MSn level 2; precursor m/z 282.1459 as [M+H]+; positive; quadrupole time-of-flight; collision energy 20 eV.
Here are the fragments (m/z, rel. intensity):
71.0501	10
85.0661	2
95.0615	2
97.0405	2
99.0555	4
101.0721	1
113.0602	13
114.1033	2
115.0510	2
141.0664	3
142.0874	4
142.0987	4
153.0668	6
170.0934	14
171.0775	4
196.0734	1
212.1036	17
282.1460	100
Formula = C13H19N3O4
Name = 1-{3-[(3-methyl-1,2,4-oxadiazol-5-yl)methoxy]azetidin-1-yl}-2-(oxolan-2-yl)ethan-1-one
Smiles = Cc1noc(COC2CN(C(=O)CC3CCCO3)C2)n1
